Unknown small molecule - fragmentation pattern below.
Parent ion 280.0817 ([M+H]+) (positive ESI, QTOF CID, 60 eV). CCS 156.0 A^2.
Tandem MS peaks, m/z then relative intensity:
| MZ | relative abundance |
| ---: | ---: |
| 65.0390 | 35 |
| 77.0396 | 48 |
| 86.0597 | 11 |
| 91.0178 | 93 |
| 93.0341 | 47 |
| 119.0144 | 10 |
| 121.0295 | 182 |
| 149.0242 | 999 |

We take [M+H]+, so the intact neutral weighs 280.0817 - 1.0073 = 279.0744 Da.
Accurate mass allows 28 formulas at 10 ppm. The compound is C13H13NO6 (+0.5 ppm, 8 rings plus double bonds).
Interpretation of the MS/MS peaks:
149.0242 C8H5O3+, loss of C5H9NO3
121.0295 C7H5O2+, loss of C6H9NO4
93.0341 C6H5O+, loss of C7H9NO5
91.0178 C6H3O+, loss of C7H11NO5
77.0396 C6H5+, loss of C7H9NO6; phenyl
65.0390 C5H5+, loss of C8H9NO6
Substructure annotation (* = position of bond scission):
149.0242 *C(=O)c1cccc2c1OCO2
121.0295 *c1cccc2c1OCO2
Match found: C13H13NO6 / O=C(O)C1CN(C(=O)c2cccc3c2OCO3)CCO1
